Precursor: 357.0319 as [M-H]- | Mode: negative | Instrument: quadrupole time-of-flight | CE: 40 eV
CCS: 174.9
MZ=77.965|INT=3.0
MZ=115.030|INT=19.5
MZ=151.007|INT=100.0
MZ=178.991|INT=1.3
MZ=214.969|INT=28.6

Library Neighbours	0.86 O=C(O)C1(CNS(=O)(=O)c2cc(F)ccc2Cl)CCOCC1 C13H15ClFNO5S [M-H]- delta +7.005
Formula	C14H15ClN2O5S
Precursor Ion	C14H14ClN2O5S-
Smiles	C(=O)(O)C1(CNS(=O)(=O)c2ccc(C#N)cc2Cl)CCOCC1
